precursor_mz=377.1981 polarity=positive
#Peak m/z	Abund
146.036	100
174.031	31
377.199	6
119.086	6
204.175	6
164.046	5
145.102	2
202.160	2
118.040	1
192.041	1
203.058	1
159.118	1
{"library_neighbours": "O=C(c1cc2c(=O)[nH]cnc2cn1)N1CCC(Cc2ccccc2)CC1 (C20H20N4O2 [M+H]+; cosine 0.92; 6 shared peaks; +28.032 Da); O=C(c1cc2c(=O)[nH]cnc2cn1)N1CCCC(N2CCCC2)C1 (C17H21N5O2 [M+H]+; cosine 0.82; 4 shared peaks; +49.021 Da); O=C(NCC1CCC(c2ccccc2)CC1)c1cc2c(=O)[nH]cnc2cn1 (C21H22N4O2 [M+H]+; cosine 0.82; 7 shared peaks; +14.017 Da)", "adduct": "[M+H]+", "formula": "C22H24N4O2", "precursor_ion": "C22H25N4O2+", "smiles": "Cc1ccc(CC2CCN(C(=O)c3cc4c(=O)[nH]cnc4cn3)CC2)cc1C", "instrument": "Bruker timsTOF Pro 2", "collision_energy": "40 eV", "ccs": "199.3"}
